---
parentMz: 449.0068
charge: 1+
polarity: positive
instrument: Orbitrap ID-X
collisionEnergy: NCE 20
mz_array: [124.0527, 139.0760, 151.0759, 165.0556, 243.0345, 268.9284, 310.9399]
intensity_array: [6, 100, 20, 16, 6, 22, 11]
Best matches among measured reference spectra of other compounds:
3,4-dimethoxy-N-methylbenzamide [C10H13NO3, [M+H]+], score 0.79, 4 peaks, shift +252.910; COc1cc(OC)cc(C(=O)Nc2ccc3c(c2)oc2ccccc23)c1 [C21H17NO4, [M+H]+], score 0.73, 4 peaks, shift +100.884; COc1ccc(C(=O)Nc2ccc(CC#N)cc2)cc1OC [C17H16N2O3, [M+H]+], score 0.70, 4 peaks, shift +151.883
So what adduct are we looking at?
[M+H]+
What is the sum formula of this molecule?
C20H17BrO5S
Functional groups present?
sulfone; ketone; methoxy; benzene ring; aryl bromide
Structural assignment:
COc1ccc(C(=O)CS(=O)(=O)c2ccc(Br)c3ccccc23)cc1OC
